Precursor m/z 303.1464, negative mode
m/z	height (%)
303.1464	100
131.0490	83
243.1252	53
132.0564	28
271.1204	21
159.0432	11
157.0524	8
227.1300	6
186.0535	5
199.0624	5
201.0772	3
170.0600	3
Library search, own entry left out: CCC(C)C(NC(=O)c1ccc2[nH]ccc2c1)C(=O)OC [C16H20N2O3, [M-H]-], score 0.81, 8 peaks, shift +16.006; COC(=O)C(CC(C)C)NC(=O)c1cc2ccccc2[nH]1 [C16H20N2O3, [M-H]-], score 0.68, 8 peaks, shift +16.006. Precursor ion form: [M-H]-. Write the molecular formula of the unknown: C15H20N4O3. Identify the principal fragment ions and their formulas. 271.1204 C14H15N4O2-; 243.1252 C13H15N4O-; 227.1300 C13H15N4-; 201.0772 C10H9N4O-; 199.0624 C10H7N4O-; 157.0524 C8H5N4-; 132.0564 C7H6N3-. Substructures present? ester, amide, methoxy, pyridine, pyrazole. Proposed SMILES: COC(=O)C(CC(C)C)NC(=O)c1cnc2n[nH]c(C)c2c1. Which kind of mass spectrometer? Bruker timsTOF Pro 2. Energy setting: stepped 20/40/60 eV. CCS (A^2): 184.3.
